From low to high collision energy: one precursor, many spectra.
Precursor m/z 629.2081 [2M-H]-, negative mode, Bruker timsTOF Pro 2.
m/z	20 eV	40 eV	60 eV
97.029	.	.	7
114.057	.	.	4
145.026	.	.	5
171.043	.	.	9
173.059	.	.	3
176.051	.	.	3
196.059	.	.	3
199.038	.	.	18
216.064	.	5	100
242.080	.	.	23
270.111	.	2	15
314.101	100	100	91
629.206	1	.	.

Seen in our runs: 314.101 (C15H15F3NO3-) tops the low-energy scan, 216.064 (C10H9F3NO-) tops the high-energy scan.
Which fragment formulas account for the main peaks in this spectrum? 314.101 C15H15F3NO3-, 270.111 C14H15F3NO-, 242.080 C12H11F3NO-, 216.064 C10H9F3NO-
Write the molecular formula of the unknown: C15H16F3NO3
Structure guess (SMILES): O=C(CCc1cccc(C(F)(F)F)c1)NC1CC(C(=O)O)C1
